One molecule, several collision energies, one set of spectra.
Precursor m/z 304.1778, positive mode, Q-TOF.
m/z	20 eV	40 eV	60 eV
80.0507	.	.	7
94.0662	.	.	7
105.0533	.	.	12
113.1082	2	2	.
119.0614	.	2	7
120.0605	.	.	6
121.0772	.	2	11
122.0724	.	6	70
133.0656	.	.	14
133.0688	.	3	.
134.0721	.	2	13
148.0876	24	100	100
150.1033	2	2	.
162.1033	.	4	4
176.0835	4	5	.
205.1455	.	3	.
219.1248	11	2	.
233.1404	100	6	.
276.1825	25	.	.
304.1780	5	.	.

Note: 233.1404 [C12H17N4O+] is the top peak at low CE, replaced by 148.0876 [C8H10N3+] once the energy is high.
{"adduct": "[M+H]+", "fragments": "276.1825 C14H22N5O+, 233.1404 C12H17N4O+, 219.1248 C11H15N4O+, 148.0876 C8H10N3+, 134.0721 C7H8N3+, 122.0724 C6H8N3+, 121.0772 C7H9N2+", "formula": "C15H21N5O2", "smiles": "Cc1c(-c2cc(CN3CCCNC(=O)C3C)on2)cnn1C"}
